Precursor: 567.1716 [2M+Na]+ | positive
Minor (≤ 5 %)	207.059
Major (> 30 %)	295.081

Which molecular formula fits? C13H12N4O3. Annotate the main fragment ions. 295.081 C13H12N4NaO3+. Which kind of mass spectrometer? Bruker timsTOF Pro 2. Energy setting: 40 eV. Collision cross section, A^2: 236.6.
